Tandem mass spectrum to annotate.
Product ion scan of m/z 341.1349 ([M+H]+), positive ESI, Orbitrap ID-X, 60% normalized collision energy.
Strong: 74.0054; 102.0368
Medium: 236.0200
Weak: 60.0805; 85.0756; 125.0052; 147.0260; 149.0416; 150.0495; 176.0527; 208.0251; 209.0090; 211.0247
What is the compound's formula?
C16H24N2O2S2
Which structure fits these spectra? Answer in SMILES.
CCOC(=O)c1c(NC(=S)N(C)CC)sc2c1C(C)CCC2
